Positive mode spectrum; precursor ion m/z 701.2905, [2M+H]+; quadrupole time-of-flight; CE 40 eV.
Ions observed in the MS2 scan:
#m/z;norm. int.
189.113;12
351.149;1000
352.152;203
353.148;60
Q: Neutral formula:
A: C16H22N4O3S
Q: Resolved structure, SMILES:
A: C1CCC(CS(=O)(=O)Nc2cccc(-c3nncn3CC)c2)OC1
